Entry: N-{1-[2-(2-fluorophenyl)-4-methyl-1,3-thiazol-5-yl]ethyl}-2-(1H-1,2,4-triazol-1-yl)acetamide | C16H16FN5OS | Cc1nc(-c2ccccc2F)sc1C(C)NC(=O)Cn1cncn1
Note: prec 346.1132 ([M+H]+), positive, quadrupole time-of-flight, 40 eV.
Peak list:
S above 30% of base peak: 220.0598 [C12H11FNS+]. M 5-30%: 99.0272; 194.0444 [C10H9FNS+].
CCS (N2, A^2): 179.5
